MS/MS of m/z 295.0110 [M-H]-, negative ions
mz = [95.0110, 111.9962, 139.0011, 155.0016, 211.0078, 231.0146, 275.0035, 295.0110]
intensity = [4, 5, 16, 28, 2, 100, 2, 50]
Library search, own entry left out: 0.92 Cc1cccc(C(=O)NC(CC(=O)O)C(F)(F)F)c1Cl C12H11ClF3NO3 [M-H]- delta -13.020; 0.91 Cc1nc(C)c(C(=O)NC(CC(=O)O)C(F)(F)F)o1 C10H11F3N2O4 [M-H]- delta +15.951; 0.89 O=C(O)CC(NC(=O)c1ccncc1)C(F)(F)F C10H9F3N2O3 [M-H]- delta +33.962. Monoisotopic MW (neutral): 296.0176. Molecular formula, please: C10H8ClF3N2O3. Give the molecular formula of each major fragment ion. 231.0146 C9H6ClF2N2O-, 155.0016 C6H4ClN2O-, 139.0011 C4H2F3O2-, 111.9962 C5H3ClN-, 95.0110 C3H2F3-. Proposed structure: O=C(O)CC(NC(=O)c1ccncc1Cl)C(F)(F)F. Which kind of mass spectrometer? Bruker timsTOF Pro 2. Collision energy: 20/40/60 eV combined.
